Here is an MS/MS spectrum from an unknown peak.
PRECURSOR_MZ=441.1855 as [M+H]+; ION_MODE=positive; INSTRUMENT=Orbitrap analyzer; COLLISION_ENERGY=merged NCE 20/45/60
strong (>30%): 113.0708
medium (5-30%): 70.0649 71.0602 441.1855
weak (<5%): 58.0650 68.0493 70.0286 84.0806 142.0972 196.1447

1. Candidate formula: C24H26ClFN4O
2. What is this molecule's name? Sertindole
3. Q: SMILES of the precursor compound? O=C1NCCN1CCN1CCC(c2cn(-c3ccc(F)cc3)c3ccc(Cl)cc23)CC1
